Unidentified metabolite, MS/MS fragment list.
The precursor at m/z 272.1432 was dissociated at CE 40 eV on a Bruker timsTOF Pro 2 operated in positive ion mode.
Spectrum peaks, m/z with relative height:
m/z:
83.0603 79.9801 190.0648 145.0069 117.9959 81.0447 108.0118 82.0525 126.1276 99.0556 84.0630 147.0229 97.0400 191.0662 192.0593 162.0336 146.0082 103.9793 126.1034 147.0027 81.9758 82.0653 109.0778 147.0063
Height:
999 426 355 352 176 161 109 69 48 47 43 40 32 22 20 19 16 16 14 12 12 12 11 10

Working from [M+H]+: M = 272.1432 - 1.0073 = 271.1359 Da.
Q: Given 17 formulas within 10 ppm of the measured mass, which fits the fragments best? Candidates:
C10H15F2N7 +0.8 ppm, 60%
C12H21N3O2S +1.8 ppm, 94%
C7H16F3N7O -3.4 ppm, 42%
C12H18FN3O3 +10.0 ppm, 50%
Checked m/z 145.0069 again - fits C4H5N2O2S+ under C12H21N3O2S, nothing fits under C10H15F2N7.
Assigned: C12H21N3O2S; ppm error +1.8; rings + double bonds 4.
So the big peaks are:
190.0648 C6H12N3O2S+, loss of C6H10
145.0069 C4H5N2O2S+, loss of C8H17N
117.9959 C3H4NO2S+, loss of C9H18N2
83.0603 C4H7N2+, loss of C8H15NO2S
81.0447 C4H5N2+, loss of C8H17NO2S
Fragment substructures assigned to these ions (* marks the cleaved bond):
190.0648 *N(CC)S(=O)(=O)c1cnn(C)c1
145.0069 *S(=O)(=O)c1cnn(C)c1
83.0603 *c1cnn(C)c1
81.0447 *c1cnn(C)c1
Hence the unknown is C1CCCC(N(CC)S(=O)(=O)c2cnn(C)c2)C1, corresponding to C12H21N3O2S.
